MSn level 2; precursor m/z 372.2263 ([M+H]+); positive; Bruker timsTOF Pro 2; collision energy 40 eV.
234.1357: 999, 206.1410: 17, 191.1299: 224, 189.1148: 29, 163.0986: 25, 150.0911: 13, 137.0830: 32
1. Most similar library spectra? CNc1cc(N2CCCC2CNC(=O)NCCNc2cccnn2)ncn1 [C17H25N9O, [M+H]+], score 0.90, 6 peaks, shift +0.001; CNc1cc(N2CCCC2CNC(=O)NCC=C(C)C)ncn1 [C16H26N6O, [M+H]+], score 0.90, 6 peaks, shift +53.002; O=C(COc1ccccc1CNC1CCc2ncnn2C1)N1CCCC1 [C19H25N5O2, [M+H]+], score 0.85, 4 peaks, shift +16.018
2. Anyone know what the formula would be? C17H25N9O
3. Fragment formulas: 234.1357 C11H16N5O+, 191.1299 C10H15N4+, 137.0830 C6H9N4+
4. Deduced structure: CNc1cc(N2CCCC2CNC(=O)NCCNc2cnccn2)ncn1
